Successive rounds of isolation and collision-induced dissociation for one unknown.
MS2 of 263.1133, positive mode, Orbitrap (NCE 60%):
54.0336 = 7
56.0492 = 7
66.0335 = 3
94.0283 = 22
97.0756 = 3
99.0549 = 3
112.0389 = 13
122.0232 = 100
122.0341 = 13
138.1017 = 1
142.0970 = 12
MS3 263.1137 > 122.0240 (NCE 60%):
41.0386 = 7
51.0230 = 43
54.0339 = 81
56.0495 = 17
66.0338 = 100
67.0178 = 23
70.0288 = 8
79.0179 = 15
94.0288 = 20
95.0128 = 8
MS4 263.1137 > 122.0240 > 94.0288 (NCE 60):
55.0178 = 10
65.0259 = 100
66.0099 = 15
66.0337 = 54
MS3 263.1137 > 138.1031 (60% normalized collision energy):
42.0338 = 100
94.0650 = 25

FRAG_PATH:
C12H15N4O3+ -(C6H11N3O)-> C6H4NO2+ -(CO)-> C5H4NO+
Which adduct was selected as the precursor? [M+H]+. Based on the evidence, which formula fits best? C12H14N4O3. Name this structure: 7-(6-hydroxypyridine-3-carbonyl)-octahydroimidazo[1,5-a]pyrazin-3-one. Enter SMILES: O=C(c1ccc(=O)[nH]c1)N1CCN2C(=O)NCC2C1.
